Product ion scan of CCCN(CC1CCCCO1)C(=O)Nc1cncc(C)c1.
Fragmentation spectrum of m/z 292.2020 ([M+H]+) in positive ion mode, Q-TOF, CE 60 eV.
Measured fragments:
80.050/10
91.030/3
92.050/7
107.061/10
119.025/10
134.048/3
135.056/100
CCS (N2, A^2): 175.5
